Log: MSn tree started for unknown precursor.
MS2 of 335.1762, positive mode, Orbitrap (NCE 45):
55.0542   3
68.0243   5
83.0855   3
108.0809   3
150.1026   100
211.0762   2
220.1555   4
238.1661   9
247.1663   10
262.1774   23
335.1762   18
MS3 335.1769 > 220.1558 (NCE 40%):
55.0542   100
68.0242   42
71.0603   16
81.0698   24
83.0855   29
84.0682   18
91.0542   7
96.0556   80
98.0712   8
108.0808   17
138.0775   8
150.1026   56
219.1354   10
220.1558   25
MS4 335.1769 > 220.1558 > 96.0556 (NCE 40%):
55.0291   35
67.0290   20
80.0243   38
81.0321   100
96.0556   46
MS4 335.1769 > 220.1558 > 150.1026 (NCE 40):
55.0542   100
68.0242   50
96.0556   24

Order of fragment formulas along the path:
C14H23N8S+ -(C3H5N3S)-> C11H18N5+
- Adduct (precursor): [M+H]+
- Which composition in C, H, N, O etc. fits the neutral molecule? C14H22N8S
- State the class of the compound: Triazines / Aminotriazines
- Structure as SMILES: CSc1ncn(-c2nc(N(C)C)nc(N3CCCCCC3)n2)n1
- Name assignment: 4-(AZEPAN-1-YL)-N,N-DIMETHYL-6-[3-(METHYLSULFANYL)-1H-1,2,4-TRIAZOL-1-YL]-1,3,5-TRIAZIN-2-AMINE
